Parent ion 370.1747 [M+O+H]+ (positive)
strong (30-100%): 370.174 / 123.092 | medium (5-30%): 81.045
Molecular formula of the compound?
C18H22F3N3O
Composition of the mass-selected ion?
C18H23F3N3O2+
Which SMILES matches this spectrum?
C1(c2ccccc2C(F)(F)F)CC(O)CN1Cc1ccn(C(C)C)n1
Which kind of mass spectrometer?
Bruker timsTOF Pro 2
Which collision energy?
20 eV
CCS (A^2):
180.5
